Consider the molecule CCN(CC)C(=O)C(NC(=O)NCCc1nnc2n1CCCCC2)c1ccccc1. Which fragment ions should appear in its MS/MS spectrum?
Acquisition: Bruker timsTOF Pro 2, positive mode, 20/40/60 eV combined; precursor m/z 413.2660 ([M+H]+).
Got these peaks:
# Large [over 30%]
207.1248 [C10H15N4O+]
# Medium [5 to 30%]
162.1286 [C11H16N+]	164.1191 [C9H14N3+]
# Small [up to 5%]
122.0722 [C6H8N3+]	181.1457 [C9H17N4+]	413.2667 [C22H33N6O2+]
